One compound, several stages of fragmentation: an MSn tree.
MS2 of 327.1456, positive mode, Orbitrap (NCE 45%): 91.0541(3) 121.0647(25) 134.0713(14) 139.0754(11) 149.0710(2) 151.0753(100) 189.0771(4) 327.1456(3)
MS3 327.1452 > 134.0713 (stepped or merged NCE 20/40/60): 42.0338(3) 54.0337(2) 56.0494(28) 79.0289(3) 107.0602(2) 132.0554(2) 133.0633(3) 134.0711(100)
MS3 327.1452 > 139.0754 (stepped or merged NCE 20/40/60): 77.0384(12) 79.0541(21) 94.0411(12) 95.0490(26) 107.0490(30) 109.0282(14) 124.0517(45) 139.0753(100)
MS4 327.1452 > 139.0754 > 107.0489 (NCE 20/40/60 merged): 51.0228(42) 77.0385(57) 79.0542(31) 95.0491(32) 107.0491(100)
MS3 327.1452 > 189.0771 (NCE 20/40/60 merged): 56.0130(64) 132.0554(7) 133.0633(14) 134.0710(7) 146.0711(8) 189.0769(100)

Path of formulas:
C17H19N4O3+ -(C10H11NO3)-> C7H8N3+
C17H19N4O3+ -(C9H8N4O)-> C8H11O2+ -(CH4O)-> C7H7O+
C17H19N4O3+ -(C8H10O2)-> C9H9N4O+
Adduct: [M+H]+
Formula: C17H18N4O3
Smiles: COc1ccc(CNC(=O)c2ccc3nc(C)cn3n2)c(OC)c1
